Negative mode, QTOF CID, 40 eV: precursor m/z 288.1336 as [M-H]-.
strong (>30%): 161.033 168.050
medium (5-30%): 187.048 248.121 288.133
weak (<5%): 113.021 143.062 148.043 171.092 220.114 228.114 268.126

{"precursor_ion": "C13H17F3N3O-", "neutral_losses": "FH (hydrogen fluoride) to 268.126", "formula": "C13H18F3N3O", "smiles": "CC(C)N(C)C(=O)C1CCc2[nH]nc(C(F)(F)F)c2C1", "name": "N-methyl-N-(propan-2-yl)-3-(trifluoromethyl)-4,5,6,7-tetrahydro-1H-indazole-5-carboxamide"}
